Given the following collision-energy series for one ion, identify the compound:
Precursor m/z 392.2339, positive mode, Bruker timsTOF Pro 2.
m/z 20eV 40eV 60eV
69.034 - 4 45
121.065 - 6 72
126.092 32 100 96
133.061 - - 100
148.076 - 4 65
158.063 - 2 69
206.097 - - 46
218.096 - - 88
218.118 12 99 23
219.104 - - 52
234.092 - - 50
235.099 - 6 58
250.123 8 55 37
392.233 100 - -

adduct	[M+H]+
fragments	250.123 C17H16NO+; 235.099 C16H13NO+; 234.092 C16H12NO+; 219.104 C16H13N+; 218.118 C13H16NO2+; 218.096 C16H12N+; 206.097 C15H12N+; 148.076 C9H10NO+
formula	C24H29N3O2
smiles	CCC1NCCC1C(=O)NCC(c1ccc(OC)cc1)c1c[nH]c2ccccc12
